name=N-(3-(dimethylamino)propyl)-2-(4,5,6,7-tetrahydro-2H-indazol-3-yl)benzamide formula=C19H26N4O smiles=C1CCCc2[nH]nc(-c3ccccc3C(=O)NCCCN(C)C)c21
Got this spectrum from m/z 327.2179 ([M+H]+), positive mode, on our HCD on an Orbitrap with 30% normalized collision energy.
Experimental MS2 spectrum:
large, >30%: 103.123 [C5H15N2+]; 225.102 [C14H13N2O+]; 282.160 [C17H20N3O+]
medium, 5-30%: 86.096 [C5H12N+]; 327.218 [C19H27N4O+]
small, <5%: 58.065 [C3H8N+]; 84.080 [C5H10N+]; 86.060 [C4H8NO+]
